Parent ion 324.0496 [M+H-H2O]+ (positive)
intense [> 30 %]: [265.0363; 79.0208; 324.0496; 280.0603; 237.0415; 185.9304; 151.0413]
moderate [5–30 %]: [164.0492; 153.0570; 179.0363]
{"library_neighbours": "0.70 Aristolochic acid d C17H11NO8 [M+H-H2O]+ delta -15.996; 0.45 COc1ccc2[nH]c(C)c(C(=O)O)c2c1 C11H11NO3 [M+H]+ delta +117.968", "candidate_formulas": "C17H11NO7 (-1.9 ppm), C9H13ClFN5O6 (-2.8 ppm), C15H11ClF3N3O (-4.1 ppm), C11H17Cl2N3O5 (-4.8 ppm); 52 CHNOPSFCl formulas within 5 ppm", "formula": "C17H11NO7", "smiles": "COc1cccc2c1cc([N+](=O)[O-])c1c(C(=O)O)cc3c(c12)OCO3", "name": "Aristolochic acid", "instrument": "Orbitrap ID-X", "collision_energy": "NCE 20/30/60 merged"}
